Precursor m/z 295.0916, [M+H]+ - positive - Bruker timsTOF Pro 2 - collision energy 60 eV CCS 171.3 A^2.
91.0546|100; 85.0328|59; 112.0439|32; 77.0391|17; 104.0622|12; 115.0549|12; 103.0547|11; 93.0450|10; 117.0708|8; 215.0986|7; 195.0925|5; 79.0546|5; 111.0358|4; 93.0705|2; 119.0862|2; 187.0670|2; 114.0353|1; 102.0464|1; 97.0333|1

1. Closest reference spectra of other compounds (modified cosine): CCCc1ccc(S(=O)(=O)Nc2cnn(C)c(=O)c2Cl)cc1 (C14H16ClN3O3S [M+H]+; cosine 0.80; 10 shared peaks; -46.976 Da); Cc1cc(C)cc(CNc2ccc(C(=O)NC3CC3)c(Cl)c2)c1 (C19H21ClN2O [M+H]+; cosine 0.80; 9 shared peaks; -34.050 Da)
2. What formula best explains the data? C14H15FN2O2S
3. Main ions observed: 104.0622 C8H8+, 91.0546 C7H7+, 77.0391 C6H5+
4. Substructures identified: sulfonamide, benzene ring, pyridine, aryl fluoride
5. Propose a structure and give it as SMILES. C(C)(C)c1cccc(S(=O)(=O)Nc2ccncc2F)c1
